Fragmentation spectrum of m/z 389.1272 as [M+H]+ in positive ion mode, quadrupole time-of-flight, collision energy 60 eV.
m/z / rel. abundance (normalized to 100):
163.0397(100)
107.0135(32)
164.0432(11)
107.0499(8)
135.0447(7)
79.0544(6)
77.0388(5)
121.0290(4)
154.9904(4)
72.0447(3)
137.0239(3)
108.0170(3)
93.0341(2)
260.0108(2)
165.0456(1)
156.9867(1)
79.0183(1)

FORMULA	C20H21ClN2O4
SMILES	CCN(CC)C(=O)c1ccc(NC(=O)c2cccc3c2OCCO3)cc1Cl
